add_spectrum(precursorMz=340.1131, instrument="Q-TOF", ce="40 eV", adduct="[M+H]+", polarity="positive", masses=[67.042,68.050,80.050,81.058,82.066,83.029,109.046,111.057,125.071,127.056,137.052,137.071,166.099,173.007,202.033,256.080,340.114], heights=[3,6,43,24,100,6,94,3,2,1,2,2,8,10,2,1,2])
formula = C15H18FN3O3S
smiles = Cc1cc(F)cc(S(=O)(=O)N2CCC(c3nc(C)no3)CC2)c1
